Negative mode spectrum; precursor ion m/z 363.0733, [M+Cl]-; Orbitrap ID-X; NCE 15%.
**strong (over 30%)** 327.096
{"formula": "C15H15F3N2O3", "fragments": "327.096 C15H14F3N2O3-", "smiles": "O=C(c1cc(O)ccc1C(F)(F)F)N1CCN(C2CC2)C(=O)C1"}
